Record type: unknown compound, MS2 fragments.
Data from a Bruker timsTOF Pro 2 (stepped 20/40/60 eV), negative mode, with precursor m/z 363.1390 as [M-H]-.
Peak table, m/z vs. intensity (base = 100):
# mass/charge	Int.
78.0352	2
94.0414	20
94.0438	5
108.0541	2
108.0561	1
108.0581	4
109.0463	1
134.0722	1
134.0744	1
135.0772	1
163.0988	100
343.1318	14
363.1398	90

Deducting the [M-H]- adduct from the precursor gives 363.1390 + 1.0073 = 364.1463 Da.
Of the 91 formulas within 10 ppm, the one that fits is C16H18F2N6O2 (+1.0 ppm, RDBE 10).
With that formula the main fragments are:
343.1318 C16H16FN6O2-, loss of hydrogen fluoride (FH)
163.0988 C8H11N4-, loss of C8H6F2N2O2
94.0414 C4H4N3-, loss of C12H13F2N3O2
Formula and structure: C16H18F2N6O2; O=C(Nc1cccnc1OCC(F)F)N1CCN(c2ncccn2)CC1
